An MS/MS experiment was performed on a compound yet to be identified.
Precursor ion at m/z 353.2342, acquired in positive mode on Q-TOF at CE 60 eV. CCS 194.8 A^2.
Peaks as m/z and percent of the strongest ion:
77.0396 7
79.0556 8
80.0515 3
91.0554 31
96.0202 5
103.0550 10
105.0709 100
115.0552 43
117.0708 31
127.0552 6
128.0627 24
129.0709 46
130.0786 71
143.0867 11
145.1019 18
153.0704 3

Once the [M+H]+ adduct is accounted for, M = 353.2342 - 1.0073 = 352.2269 Da.
Candidates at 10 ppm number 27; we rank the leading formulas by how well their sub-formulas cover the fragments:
C18H29FN4O2 -1.5 ppm, 96%
C19H33N2O2P -3.0 ppm, 96%
C21H28N4O +1.7 ppm, 95%
Same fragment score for C21H28N4O and C18H29FN4O2; reported formula C21H28N4O (error +1.7 ppm, RDBE 10).
What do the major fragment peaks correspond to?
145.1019 C11H13+, loss of C10H16N4O
143.0867 C11H11+, loss of C10H18N4O
130.0786 C10H10+, loss of C11H19N4O
129.0709 C10H9+, loss of C11H20N4O
128.0627 C10H8+, loss of C11H21N4O
117.0708 C9H9+, loss of C12H20N4O
115.0552 C9H7+, loss of C12H22N4O
105.0709 C8H9+, loss of C13H20N4O
91.0554 C7H7+, loss of C14H22N4O; benzyl/tropylium
Pieces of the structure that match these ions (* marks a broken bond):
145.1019 *C1CC(c2ccccc2C)C1
143.0867 *C1CC(c2ccccc2C)C1
130.0786 *c1ccccc1C1CC(*)C1
129.0709 *c1ccccc1C1CC(*)C1
ID: Cc1ccccc1C1CC(N(C(=O)c2cn(C(C)(C)C)nn2)C2CC2)C1  FORMULA: C21H28N4O
